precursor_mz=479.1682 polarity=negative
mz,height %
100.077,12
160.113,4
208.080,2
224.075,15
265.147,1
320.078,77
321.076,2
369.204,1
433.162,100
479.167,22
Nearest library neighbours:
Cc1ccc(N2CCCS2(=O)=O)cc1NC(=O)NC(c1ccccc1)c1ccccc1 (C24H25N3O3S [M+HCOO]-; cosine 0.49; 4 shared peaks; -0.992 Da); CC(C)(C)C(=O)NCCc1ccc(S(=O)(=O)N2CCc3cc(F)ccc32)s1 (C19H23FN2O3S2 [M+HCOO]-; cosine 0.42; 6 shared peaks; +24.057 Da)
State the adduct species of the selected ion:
[M+HCOO]-
Candidate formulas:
C22H30N2O3S2 (+0.5 ppm), C24H31ClO3S (+4.0 ppm), C20H19FN10O (-6.3 ppm); 194 CHNOPSFCl formulas within 10 ppm
Molecular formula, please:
C22H30N2O3S2
Can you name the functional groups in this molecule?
amide; aniline nitrogen; sulfonamide; benzene ring; thiophene
Annotation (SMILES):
CC(C)C1CN(S(=O)(=O)c2ccc(CCNC(=O)C(C)(C)C)s2)c2ccccc21
Which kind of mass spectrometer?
Bruker timsTOF Pro 2
Which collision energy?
20 eV
Collision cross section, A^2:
205.1
